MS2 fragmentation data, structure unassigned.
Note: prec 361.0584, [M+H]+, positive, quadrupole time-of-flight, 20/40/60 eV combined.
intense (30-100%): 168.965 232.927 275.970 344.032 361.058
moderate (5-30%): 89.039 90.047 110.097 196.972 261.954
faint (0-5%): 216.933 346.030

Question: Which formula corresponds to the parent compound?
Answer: C14H21BrN2O2S
Question: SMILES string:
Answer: Cc1ccc(Br)c(S(=O)(=O)N2CCCC(C(C)N)C2)c1
